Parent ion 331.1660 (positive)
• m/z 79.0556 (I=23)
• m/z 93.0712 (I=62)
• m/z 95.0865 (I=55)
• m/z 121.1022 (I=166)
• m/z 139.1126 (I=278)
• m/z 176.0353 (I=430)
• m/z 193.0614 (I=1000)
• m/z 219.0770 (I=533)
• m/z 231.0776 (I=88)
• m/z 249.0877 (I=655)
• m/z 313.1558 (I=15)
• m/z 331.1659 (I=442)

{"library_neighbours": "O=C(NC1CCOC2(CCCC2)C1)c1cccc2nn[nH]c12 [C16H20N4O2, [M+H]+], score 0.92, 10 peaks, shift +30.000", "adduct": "[M+H]+", "formula": "C18H22N2O4", "precursor_ion": "C18H23N2O4+", "fragments": "249.0877 C12H13N2O4+; 219.0770 C11H11N2O3+; 193.0614 C9H9N2O3+", "smiles": "O1CCC(NC(=O)c2cccc3c2oc(=O)n3C)CC12CCCC2", "name": "3-methyl-N-{6-oxaspiro[4.5]decan-9-yl}-2-oxo-2,3-dihydro-1,3-benzoxazole-7-carboxamide", "instrument": "Bruker timsTOF Pro 2", "collision_energy": "20 eV", "ccs": "180.1"}
